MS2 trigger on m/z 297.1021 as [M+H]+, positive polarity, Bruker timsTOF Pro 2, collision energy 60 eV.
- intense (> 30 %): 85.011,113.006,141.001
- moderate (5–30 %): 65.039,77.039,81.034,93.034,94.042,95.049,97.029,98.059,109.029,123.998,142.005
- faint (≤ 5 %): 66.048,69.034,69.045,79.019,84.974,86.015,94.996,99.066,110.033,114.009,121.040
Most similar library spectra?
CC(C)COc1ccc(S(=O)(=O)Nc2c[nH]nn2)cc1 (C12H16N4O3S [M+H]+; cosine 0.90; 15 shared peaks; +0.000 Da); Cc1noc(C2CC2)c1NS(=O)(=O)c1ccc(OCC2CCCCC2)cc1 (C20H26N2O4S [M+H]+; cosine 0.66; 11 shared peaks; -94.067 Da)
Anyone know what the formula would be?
C12H16N4O3S
Motif-indicating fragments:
77.039 = phenyl
SMILES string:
Cc1nn[nH]c1NS(=O)(=O)c1ccc(OC(C)C)cc1
